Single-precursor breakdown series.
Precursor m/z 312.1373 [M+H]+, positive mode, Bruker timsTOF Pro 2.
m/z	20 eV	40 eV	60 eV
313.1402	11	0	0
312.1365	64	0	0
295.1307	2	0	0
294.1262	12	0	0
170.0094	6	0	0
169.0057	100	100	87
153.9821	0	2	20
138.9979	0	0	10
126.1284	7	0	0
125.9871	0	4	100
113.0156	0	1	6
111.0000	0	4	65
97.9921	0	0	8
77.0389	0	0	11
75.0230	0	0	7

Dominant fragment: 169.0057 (C8H6ClO2+) at low energy, 125.9871 (C6H3ClO+) at high energy.
Q: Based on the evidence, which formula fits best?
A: C16H22ClNO3
Q: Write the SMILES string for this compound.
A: COc1cc(Cl)ccc1C(=O)N1CCC(O)CC(C)(C)C1
Q: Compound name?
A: 1-(4-chloro-2-methoxybenzoyl)-6,6-dimethylazepan-4-ol
